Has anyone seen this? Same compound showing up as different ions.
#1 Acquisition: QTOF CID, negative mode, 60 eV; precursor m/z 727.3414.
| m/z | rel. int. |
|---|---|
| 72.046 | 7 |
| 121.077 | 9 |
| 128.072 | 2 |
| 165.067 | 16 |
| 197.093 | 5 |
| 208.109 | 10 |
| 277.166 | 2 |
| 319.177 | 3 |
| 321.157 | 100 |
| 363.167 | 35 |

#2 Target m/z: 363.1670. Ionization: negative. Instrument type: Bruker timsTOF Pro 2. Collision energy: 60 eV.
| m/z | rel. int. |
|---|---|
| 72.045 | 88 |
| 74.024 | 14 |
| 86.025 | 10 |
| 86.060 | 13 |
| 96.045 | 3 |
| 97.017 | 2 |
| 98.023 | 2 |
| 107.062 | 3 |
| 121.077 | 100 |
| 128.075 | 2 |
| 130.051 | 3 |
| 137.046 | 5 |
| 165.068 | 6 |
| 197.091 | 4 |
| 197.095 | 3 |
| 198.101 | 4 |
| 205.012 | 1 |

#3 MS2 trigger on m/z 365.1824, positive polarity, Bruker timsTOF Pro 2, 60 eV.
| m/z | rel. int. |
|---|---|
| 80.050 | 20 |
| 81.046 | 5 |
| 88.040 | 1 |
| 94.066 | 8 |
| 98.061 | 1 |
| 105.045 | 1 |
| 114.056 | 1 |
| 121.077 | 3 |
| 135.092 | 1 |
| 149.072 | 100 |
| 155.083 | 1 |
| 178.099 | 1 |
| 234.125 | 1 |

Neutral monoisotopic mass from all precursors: 364.1743 from 727.3414 as [2M-H]-, 364.1743 from 363.1670 as [M-H]-, 364.1751 from 365.1824 as [M+H]+.
1. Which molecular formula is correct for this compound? C17H24N4O5
2. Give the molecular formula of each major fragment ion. from the [2M-H]- precursor, 363.167 C17H23N4O5-, 321.157 C15H21N4O4-, 208.109 C10H14N3O2-, 165.067 C8H9N2O2-, 121.077 C7H9N2-
3. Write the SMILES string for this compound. CC(=O)N(CC(=O)O)CC1CN(C(=O)c2cc(C3CC3)n(C)n2)CCO1
